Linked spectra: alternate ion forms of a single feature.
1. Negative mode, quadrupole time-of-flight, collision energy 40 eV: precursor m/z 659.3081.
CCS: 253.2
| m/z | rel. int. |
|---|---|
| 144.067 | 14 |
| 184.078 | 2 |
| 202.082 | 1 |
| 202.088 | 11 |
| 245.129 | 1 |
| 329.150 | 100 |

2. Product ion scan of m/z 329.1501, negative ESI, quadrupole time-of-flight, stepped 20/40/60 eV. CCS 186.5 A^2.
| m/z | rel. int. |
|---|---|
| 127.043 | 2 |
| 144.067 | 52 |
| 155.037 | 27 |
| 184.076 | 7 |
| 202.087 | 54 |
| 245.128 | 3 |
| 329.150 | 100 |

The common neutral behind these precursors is 330.1577 from 659.3081 as [2M-H]-; 330.1574 from 329.1501 as [M-H]-.
Based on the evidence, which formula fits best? C18H22N2O4
What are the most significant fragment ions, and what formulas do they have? from the [2M-H]- precursor, 329.150 C18H21N2O4-, 144.067 C6H10NO3-
Structure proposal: CCn1cc(CC(=O)N2CCOC(CC(=O)O)C2)c2ccccc21
